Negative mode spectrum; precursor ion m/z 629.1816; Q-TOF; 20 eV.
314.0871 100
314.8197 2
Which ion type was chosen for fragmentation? [2M-H]-. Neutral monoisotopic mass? 315.0941. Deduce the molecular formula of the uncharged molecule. C14H18FNO4S. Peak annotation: 314.0871 C14H17FNO4S-.
